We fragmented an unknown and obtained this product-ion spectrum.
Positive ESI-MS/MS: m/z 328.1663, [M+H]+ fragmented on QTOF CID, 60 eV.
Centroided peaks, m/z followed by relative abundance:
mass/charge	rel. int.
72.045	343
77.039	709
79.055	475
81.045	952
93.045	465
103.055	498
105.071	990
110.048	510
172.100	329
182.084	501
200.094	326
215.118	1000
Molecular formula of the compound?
C18H21N3O3
Which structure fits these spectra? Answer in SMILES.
CC(=O)NCCC(=O)Nc1cccnc1Oc1cccc(C)c1C
